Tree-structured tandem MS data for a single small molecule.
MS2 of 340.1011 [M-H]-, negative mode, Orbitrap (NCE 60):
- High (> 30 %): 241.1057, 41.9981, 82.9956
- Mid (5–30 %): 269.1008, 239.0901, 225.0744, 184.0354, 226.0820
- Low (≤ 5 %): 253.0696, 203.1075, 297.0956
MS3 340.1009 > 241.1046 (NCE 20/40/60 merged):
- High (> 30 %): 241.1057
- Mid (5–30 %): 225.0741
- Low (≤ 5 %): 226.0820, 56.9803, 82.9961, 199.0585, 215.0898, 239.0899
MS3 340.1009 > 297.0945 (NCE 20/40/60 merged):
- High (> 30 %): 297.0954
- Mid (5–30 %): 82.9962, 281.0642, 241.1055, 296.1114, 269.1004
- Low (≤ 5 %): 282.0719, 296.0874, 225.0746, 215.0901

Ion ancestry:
C19H18NO3S- -(C3HNO3)-> C16H17S-
C19H18NO3S- -(CHNO)-> C18H17O2S-
What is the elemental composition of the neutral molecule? C19H19NO3S
Propose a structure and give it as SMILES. CC(C)(C)c1ccc(C2NC(=O)C(O)=C2C(=O)c2cccs2)cc1
Library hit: 5-(4-tert-butylphenyl)-3-hydroxy-4-(2-thienylcarbonyl)-1,5-dihydro-2H-pyrrol-2-one
